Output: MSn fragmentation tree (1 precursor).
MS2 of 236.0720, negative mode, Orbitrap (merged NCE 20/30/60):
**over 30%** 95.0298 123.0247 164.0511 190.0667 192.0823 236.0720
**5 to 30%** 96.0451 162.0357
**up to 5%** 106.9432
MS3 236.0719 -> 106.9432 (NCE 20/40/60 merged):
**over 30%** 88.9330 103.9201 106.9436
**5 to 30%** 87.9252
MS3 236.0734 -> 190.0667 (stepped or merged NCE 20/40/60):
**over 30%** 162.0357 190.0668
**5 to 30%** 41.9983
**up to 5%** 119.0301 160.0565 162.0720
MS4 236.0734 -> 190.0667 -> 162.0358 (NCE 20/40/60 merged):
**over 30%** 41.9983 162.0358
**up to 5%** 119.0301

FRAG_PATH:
C12H11FNO3- -(CH2O2)-> C11H9FNO- -(C2H4)-> C9H5FNO-
What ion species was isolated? [M-H]-. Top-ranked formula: C12H12FNO3. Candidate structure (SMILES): O=C(O)C1CCCN1C(=O)c1ccc(F)cc1.
